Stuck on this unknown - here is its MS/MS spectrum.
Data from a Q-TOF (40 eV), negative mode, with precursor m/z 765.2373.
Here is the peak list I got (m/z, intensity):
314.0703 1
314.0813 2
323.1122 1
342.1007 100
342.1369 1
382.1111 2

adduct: [2M-H]-
neutral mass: 383.1205
formula: C16H16F3N5O3
groups: ester, amide, methoxy, benzene ring, trifluoromethyl
smiles: COC(=O)c1ccc(C(NC(=O)c2nc3n(n2)CCCN3)C(F)(F)F)cc1
